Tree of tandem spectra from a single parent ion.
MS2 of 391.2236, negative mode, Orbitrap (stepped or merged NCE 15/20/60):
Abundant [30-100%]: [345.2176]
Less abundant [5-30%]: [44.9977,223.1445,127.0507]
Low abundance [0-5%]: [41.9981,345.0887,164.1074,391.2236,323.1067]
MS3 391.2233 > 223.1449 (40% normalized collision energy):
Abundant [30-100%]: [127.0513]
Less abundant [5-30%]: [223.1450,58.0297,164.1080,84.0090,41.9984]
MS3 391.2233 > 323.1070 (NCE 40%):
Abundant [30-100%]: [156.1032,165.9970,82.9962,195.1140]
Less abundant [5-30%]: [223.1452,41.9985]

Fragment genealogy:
C21H31N2O5- -(C9H12O3)-> C12H19N2O2-
Note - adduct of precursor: [M+HCOO]-
What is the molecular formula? C20H30N2O3
Please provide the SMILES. C1OCC(NC(=O)C2CCC=CCC2)C1NC(=O)C1CCC=CCC1
